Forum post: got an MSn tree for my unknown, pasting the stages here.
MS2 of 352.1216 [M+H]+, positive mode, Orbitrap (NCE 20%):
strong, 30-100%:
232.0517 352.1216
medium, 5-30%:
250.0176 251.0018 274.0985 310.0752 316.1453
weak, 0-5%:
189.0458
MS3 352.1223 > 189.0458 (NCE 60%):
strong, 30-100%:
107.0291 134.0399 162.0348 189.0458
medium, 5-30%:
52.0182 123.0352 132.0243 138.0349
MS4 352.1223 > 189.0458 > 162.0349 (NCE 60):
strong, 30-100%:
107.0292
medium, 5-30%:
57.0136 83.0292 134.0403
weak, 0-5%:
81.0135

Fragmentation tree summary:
C17H20ClFN3O2+ -(C7H14ClNO)-> C10H6FN2O+ -(CHN)-> C9H5FNO+
formula: C17H19ClFN3O2
smiles: CC(C)N(C(=O)c1cc(F)ccc1Oc1cncnc1Cl)C(C)C
